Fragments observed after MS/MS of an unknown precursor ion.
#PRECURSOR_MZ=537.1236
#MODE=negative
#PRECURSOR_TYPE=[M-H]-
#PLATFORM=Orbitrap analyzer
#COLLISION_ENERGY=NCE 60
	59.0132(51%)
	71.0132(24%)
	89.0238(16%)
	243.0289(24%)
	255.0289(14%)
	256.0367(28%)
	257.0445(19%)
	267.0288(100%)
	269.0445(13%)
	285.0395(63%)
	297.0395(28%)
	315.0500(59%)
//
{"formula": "C24H26O14", "class": "Organoheterocyclic compounds > Benzopyrans", "name": "Sibiricaxanthone B", "smiles": "O=c1c2cc(O)ccc2oc2cc(O)c(C3OC(CO)C(O)C(O)C3OC3OCC(O)(CO)C3O)c(O)c12"}
